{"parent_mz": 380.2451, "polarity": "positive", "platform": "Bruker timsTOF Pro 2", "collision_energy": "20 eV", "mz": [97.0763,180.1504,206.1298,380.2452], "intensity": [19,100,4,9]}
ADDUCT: [M+H]+
NEUTRAL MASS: 379.2372
FORMULA: C22H29N5O
GROUPS: urea; benzene ring; indole; piperidine; imidazole
SMILES: CCn1ccnc1C1CCCCN1C(=O)NCCc1c[nH]c2cc(C)ccc12
